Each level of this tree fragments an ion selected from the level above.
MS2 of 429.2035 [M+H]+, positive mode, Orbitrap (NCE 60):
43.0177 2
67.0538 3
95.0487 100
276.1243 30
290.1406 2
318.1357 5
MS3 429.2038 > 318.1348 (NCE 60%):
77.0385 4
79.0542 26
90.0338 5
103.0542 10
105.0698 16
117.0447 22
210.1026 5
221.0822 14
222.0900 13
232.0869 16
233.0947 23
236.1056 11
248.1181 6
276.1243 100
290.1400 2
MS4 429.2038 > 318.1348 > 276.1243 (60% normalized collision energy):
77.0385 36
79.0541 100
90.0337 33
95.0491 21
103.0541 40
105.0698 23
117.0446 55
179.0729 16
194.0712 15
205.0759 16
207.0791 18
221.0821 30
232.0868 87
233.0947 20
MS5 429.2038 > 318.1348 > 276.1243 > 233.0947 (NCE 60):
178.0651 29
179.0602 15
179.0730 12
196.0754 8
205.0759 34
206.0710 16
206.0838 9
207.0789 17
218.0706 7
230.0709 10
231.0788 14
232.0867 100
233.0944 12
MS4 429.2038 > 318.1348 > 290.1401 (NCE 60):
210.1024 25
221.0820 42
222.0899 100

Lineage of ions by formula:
C24H25N6O2+ -(C6H9NO)-> C18H16N5O+ -(C2H2O)-> C16H14N5+ -(CH3N2)-> C15H11N3+
C24H25N6O2+ -(C6H9NO)-> C18H16N5O+ -(CO)-> C17H16N5+
- Molecular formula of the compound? C24H24N6O2
- Structural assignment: Cc1ccc(CNC(=O)CCc2nnc3c4cc(-c5ccc(C)c(C)c5)nn4ccn23)o1
